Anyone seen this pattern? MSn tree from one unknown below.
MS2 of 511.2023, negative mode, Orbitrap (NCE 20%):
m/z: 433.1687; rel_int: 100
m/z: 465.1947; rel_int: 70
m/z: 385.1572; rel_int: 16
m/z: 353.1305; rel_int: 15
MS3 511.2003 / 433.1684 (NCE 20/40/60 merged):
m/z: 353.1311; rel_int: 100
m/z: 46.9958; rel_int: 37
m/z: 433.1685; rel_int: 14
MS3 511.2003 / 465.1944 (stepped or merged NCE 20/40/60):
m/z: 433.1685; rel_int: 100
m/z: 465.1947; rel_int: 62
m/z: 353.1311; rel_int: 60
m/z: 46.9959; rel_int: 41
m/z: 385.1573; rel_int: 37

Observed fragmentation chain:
C26H31N4O5S-, minus C2H6O3 gives C24H25N4O2S-
C26H31N4O5S-, minus CH2O2 gives C25H29N4O3S-
adduct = [M+HCOO]-
formula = C25H30N4O3S
class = Amino acids, peptides, and analogues
smiles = c1cc(C(=O)NC(CCSC)C(=O)OC)c(-c2ccccc2C)cc1CNCc1cnc[nH]1
